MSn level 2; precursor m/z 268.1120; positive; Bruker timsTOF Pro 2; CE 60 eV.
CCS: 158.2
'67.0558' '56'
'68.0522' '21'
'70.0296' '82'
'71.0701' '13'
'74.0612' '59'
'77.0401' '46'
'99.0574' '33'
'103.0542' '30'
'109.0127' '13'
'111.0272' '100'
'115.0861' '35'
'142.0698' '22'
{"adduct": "[M+H]+", "candidate_formulas": "C12H17N3O2S (+2.2 ppm), C10H22NO3PS (-4.0 ppm), C17H14FNO (-4.6 ppm), C14H15F2NO2 (-8.8 ppm); 19 CHNOPSFCl formulas within 10 ppm", "formula": "C12H17N3O2S", "smiles": "CC(=O)NC1CN(C(=O)NCCc2ccsc2)C1"}
